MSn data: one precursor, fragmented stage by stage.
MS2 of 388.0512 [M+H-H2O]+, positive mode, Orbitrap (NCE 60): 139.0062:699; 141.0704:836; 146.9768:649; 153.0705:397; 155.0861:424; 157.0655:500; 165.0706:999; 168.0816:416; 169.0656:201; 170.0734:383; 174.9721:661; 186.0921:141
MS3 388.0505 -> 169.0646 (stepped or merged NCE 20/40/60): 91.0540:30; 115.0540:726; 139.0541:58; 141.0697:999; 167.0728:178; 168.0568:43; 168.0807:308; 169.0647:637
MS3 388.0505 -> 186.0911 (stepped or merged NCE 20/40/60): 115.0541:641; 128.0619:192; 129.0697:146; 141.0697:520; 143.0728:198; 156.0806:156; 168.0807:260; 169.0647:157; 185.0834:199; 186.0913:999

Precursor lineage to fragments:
C20H16Cl2NO3+ -(C8H7Cl2NO2)-> C12H9O+
C20H16Cl2NO3+ -(C8H4Cl2O2)-> C12H12NO+
FORMULA: C20H17Cl2NO4
SMILES: O=C(COc1ccc(Cl)cc1Cl)NCC(O)c1ccc(-c2ccco2)cc1
